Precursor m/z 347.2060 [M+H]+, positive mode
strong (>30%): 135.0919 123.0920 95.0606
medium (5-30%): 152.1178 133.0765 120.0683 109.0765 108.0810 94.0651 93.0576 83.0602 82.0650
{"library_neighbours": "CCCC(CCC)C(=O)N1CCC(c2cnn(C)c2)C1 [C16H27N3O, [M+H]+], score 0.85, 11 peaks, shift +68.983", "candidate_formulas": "C16H25F3N4O (+2.0 ppm), C10H27FN6O6 (+3.2 ppm), C16H31N2O4P (-9.9 ppm); 31 CHNOPSFCl formulas within 10 ppm", "formula": "C16H25F3N4O", "fragments": "152.1178 C8H14N3+; 135.0919 C8H11N2+; 123.0920 C7H11N2+; 109.0765 C6H9N2+; 108.0810 C7H10N+; 95.0606 C5H7N2+; 94.0651 C6H8N+; 82.0650 C5H8N+", "groups": "urea; pyrrolidine; pyrazole; trifluoromethyl", "smiles": "Cn1cc(C2CCN(C(=O)NC(CC(C)(C)C)C(F)(F)F)C2)cn1", "instrument": "Bruker timsTOF Pro 2", "collision_energy": "60 eV", "ccs": "183.5"}
